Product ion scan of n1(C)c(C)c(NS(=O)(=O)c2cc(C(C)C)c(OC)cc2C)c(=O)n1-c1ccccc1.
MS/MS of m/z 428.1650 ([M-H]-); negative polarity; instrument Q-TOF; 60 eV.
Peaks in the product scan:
63.962:3[O2S-] 133.068:5 148.089:100 163.113:55[C11H15O-] 164.083:13 212.052:7 227.075:22[C11H15O3S-] 245.165:3
Ion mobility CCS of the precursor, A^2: 204.7
